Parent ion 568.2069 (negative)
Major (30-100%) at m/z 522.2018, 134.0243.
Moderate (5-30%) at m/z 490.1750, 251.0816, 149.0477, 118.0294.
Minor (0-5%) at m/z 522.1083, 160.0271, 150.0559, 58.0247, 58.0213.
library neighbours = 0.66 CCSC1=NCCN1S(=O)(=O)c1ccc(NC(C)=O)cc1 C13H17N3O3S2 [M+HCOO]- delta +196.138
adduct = [M+HCOO]-
neutral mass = 523.2107
formula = C31H29N3O5
fragments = 522.2018 C31H28N3O5-, 149.0477 C8H7NO2-, 134.0243 C7H4NO2-
class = Diazanaphthalenes / Benzodiazines
smiles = COc1ccc(C2Nc3cccc(O)c3C(=O)N2Cc2ccccc2)cc1COc1ccc(NC(C)=O)cc1
instrument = Orbitrap ID-X
collision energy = merged NCE 15/20/60
